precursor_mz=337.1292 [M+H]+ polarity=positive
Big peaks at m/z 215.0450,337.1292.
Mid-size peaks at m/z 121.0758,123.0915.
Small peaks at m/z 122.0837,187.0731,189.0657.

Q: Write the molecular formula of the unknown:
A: C18H16N4O3
Q: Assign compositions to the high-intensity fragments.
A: 215.0450 C11H7N2O3+, 187.0731 C10H9N3O+, 123.0915 C7H11N2+, 121.0758 C7H9N2+
Q: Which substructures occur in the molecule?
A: amide, benzene ring, pyridine, pyrazole
Q: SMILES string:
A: CN(Cc1ccncc1)C(=O)c1cn[nH]c1-c1ccc2c(c1)OCO2
Q: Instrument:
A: Orbitrap ID-X
Q: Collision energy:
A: NCE 20%
